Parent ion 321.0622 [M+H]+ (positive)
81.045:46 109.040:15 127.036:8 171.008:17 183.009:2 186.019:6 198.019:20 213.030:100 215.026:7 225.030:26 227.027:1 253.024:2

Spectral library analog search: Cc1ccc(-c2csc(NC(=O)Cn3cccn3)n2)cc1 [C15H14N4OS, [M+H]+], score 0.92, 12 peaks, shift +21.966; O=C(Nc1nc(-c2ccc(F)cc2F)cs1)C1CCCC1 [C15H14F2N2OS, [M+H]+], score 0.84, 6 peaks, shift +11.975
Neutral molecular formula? C14H10F2N4OS
Formula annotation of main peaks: 225.030 C10H7F2N2S+, 213.030 C9H7F2N2S+, 81.045 C4H5N2+
Propose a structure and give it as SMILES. O=C(Cn1cccn1)Nc1nc(-c2ccc(F)c(F)c2)cs1
Structure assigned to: N-[4-(3,4-difluorophenyl)-1,3-thiazol-2-yl]-2-(1H-pyrazol-1-yl)acetamide
Instrument: Bruker timsTOF Pro 2
Which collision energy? 40 eV
CCS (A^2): 168.9
